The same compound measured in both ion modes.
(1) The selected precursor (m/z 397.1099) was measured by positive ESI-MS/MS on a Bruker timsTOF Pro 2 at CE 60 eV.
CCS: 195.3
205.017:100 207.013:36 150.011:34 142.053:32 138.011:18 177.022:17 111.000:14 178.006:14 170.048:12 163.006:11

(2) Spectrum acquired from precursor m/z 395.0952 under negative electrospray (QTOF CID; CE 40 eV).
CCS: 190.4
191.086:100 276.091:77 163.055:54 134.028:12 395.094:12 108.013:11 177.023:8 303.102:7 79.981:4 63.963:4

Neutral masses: 396.1026 from 397.1099 as [M+H]+, 396.1025 from 395.0952 as [M-H]-.
1. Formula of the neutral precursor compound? C17H21ClN4O3S
2. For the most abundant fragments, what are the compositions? from the [M+H]+ precursor, 205.017 C10H6ClN2O+, 177.022 C9H6ClN2+, 111.000 C6H4Cl+
3. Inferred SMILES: c1(C(=O)N2CCC(NS(=O)(=O)CC)CC2)cnn(-c2ccc(Cl)cc2)c1
